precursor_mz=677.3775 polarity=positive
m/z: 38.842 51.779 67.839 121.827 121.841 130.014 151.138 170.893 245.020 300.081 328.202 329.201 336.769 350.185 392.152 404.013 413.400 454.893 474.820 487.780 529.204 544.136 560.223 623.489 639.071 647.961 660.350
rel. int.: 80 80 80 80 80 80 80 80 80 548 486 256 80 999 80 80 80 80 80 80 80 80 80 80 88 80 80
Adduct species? [2M+Na]+. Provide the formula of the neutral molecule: C19H25N3O2. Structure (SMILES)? COCCn1ccc(C(=O)N2c3ccccc3CCC2C(C)C)n1. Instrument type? Bruker timsTOF Pro 2. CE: 40 eV. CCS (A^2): 243.6.
